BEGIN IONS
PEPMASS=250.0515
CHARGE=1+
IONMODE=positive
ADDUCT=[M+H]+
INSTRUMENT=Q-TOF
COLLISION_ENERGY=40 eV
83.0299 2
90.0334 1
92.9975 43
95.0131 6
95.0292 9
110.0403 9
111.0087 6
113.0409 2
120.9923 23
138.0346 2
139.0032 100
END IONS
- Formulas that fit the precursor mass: C7H11F4NO2S (-1.8 ppm), C12H8FNO4 (+2.0 ppm), C15H7NO3 (+6.5 ppm), C7H11N3O5S (+9.2 ppm); 23 CHNOPSFCl formulas within 10 ppm
- Provide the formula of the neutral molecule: C12H8FNO4
- What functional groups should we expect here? carboxylic acid, amide, benzene ring, furan, aryl fluoride
- Inferred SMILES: O=C(O)c1coc(C(=O)Nc2cccc(F)c2)c1
- What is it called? 5-[(3-fluorophenyl)carbamoyl]furan-3-carboxylic acid
